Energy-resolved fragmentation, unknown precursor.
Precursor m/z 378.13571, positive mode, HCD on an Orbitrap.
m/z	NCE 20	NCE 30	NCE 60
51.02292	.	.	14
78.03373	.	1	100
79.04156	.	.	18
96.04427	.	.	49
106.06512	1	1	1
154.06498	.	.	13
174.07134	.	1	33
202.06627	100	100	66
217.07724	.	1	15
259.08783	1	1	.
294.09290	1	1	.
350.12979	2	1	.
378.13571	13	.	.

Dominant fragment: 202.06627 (C12H9FNO+) at low energy, 78.03373 (C5H4N+) at high energy.
1. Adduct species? [M+H]+
2. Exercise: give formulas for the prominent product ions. 217.07724 C12H10FN2O+; 202.06627 C12H9FNO+; 174.07134 C11H9FN+; 154.06498 C11H8N+; 96.04427 C5H6NO+; 78.03373 C5H4N+
3. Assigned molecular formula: C20H16FN5O2
4. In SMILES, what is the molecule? O=C(Cn1nnc2ccccc21)NCc1ccc(Oc2cccnc2)c(F)c1
